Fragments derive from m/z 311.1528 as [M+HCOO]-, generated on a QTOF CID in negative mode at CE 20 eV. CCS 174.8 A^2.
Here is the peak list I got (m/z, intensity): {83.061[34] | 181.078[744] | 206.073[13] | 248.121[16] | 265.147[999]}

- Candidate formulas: C13H19FN4O (+1.2 ppm), C12H24ClFN2O (-5.7 ppm), C12H23FO5 (+6.2 ppm), C13H22N4S (-7.2 ppm), C8H22N6O2S (+7.9 ppm); 12 CHNOPSFCl formulas within 10 ppm
- Give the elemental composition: C13H19FN4O
- Compound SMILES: CC(C)NC(N)=NCCNC(=O)c1ccc(F)cc1
